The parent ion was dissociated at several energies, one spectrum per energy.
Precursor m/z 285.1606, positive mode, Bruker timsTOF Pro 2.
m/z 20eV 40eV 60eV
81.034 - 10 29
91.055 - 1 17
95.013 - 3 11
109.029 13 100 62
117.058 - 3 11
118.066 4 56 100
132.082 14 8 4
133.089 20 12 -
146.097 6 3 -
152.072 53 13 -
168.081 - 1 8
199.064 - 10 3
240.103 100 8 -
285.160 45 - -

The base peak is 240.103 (C15H14NO2+) when the collision energy is low and 118.066 (C8H8N+) when it is high.
Q: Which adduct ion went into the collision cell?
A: [M+H]+
Q: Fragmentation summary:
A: 240.103 C15H14NO2+; 152.072 C8H10NO2+; 133.089 C9H11N+; 132.082 C9H10N+; 118.066 C8H8N+; 117.058 C8H7N+; 109.029 C6H5O2+; 95.013 C5H3O2+
Q: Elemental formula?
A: C17H20N2O2
Q: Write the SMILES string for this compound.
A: C(c1occc1C(=O)NCC)N1c2ccccc2CC1C
